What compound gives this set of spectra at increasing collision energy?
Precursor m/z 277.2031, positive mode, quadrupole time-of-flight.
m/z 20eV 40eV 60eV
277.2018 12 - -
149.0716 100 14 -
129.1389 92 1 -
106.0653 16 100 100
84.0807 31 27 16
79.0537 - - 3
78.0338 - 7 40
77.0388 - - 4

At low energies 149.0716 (C8H9N2O+) dominates the spectrum; 106.0653 (C7H8N+) does so at high energies.
Which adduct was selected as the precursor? [M+H]+
Q: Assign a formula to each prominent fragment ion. 149.0716 C8H9N2O+; 129.1389 C7H17N2+; 106.0653 C7H8N+; 84.0807 C5H10N+; 78.0338 C5H4N+
Formula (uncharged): C15H24N4O
Elucidated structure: CC(NC(=O)N1CCCC(N(C)C)C1)c1ccccn1
